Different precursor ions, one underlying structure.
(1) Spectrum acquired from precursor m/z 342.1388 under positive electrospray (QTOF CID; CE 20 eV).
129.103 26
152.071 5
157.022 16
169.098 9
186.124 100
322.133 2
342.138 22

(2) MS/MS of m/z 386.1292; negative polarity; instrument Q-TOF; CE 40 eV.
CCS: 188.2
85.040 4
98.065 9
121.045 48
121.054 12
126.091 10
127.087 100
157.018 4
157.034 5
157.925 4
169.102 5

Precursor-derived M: 341.1315 from 342.1388 as [M+H]+; 341.1310 from 386.1292 as [M+HCOO]-.
{"formula": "C16H21ClFN3O2", "fragments": "from the [M+H]+ precursor, 186.124 C8H16N3O2+, 169.098 C8H13N2O2+, 157.022 C8H7ClF+, 152.071 C8H10NO2+, 129.103 C6H13N2O+", "smiles": "CC(NCC(=O)N1CCCC(C(N)=O)C1)c1ccc(F)c(Cl)c1"}
